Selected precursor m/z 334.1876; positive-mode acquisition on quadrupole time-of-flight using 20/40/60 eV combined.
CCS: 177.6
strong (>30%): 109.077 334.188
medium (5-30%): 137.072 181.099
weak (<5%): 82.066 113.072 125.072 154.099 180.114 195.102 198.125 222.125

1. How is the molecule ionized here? [M+H]+
2. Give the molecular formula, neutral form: C16H23N5O3
3. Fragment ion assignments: 198.125 C9H16N3O2+; 181.099 C9H13N2O2+; 180.114 C9H14N3O+; 154.099 C7H12N3O+; 137.072 C7H9N2O+; 109.077 C6H9N2+
4. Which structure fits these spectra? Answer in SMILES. CCn1cc(OC2COCC2NC(=O)Cc2cc(C)nn2C)cn1
